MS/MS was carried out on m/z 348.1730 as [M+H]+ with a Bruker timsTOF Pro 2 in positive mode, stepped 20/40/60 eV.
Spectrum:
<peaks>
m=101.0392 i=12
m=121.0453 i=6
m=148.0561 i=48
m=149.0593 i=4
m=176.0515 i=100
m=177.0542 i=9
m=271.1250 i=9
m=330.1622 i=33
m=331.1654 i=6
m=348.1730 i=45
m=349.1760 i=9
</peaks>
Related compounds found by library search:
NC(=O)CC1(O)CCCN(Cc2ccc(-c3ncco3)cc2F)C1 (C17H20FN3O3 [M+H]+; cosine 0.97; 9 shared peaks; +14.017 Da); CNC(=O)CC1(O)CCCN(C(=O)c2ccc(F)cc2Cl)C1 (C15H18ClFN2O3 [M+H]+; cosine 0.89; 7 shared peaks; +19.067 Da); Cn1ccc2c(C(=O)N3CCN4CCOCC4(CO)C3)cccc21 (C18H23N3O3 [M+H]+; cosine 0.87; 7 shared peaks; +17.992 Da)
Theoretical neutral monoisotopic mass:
347.1645
Formula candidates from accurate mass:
C11H22FN9OS (+1.5 ppm), C18H22FN3O3 (+3.5 ppm), C13H28F2NO5P (-4.6 ppm); 51 CHNOPSFCl formulas within 10 ppm
What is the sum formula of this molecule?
C18H22FN3O3
Main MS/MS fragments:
330.1622 C18H21FN3O2+, 271.1250 C16H16FN2O+, 176.0515 C10H7FNO+, 148.0561 C9H7FN+, 121.0453 C8H6F+
What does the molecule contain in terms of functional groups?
amide; alcohol; tertiary amine; benzene ring; piperidine; aryl fluoride
Compound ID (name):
2-(1-{[2-fluoro-4-(1,3-oxazol-2-yl)phenyl]methyl}-3-hydroxypiperidin-3-yl)-N-methylacetamide
Output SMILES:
CNC(=O)CC1(O)CCCN(Cc2ccc(-c3ncco3)cc2F)C1
